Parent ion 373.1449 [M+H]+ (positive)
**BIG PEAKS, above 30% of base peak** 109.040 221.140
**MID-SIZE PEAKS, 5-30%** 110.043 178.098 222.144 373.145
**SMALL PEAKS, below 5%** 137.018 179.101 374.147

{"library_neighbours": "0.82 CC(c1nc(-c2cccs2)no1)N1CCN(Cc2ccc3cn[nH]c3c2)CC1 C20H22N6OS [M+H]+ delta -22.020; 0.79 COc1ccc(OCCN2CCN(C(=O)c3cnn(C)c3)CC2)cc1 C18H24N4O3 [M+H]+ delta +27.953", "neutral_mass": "372.1368", "candidate_formulas": "C17H20N6O2S (+2.1 ppm), C15H30FO3PS2 (+4.9 ppm), C11H22ClF5N4O2 (+6.7 ppm); 106 CHNOPSFCl formulas within 10 ppm", "formula": "C17H20N6O2S", "fragments": "221.140 C11H17N4O+, 178.098 C9H12N3O+, 109.040 C5H5N2O+", "smiles": "Cn1cc(C(=O)NC2CCN(Cc3nc(-c4ccsc4)no3)CC2)cn1", "instrument": "Bruker timsTOF Pro 2", "collision_energy": "20/40/60 eV combined", "ccs": "194.2"}
